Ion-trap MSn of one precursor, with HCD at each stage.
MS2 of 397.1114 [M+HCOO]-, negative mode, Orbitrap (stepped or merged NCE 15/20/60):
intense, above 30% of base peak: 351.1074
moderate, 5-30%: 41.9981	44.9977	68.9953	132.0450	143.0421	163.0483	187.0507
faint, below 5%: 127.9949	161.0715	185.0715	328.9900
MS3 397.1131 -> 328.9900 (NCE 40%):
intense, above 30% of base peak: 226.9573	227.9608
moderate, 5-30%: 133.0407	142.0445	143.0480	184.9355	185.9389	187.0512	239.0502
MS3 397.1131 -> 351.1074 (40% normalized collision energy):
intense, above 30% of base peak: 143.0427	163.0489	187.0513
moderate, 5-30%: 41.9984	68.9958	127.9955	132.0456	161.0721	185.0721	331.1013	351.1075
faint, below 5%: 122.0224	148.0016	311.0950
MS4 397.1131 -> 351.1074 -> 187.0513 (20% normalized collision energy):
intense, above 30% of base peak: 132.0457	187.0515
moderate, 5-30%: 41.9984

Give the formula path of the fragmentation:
C17H16F3N4O4- -(CH2O2)-> C16H14F3N4O2- -(C6H7F3N2)-> C10H7N2O2-
1. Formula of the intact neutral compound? C16H15F3N4O2
2. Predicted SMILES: Cc1nn(CC(F)(F)F)cc1C(=O)Nc1ccc2c(c1)C(=O)NCC2
